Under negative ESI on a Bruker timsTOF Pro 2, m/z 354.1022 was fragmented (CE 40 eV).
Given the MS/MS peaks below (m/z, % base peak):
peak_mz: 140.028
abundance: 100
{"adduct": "[M-H]-", "neutral_mass": "355.1088", "candidate_formulas": "C16H19ClFN3O3 (-1.2 ppm), C19H18ClN3O2 (+2.0 ppm), C12H15ClFN9O (+6.4 ppm), C20H21NOS2 (+8.5 ppm), C17H17ClF3N3 (+8.9 ppm); 84 CHNOPSFCl formulas within 10 ppm", "formula": "C19H18ClN3O2", "precursor_ion": "C19H17ClN3O2-", "fragments": "140.028 C7H7ClN-", "smiles": "Cc1ccc(NC(=O)C(=O)NCCc2c[nH]c3ccccc23)cc1Cl"}
